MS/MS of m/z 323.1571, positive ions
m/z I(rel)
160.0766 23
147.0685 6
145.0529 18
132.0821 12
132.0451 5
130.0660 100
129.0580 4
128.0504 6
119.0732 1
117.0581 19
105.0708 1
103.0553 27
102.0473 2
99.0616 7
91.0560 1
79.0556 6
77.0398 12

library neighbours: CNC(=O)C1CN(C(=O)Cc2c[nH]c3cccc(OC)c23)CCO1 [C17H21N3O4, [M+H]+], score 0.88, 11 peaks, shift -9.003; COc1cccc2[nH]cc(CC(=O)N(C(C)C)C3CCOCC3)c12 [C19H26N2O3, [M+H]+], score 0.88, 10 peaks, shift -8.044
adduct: [M+H]+
formula: C17H20F2N2O2
fragments: 130.0660 C6H9FNO+, 129.0580 C6H8FNO+, 128.0504 C6H7FNO+, 117.0581 C5H8FNO+, 99.0616 C6H8F+
smiles: COc1cccc2[nH]cc(CC(=O)NC3CCC(F)(F)CC3)c12
instrument: Bruker timsTOF Pro 2
collision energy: 60 eV
ccs: 177.9
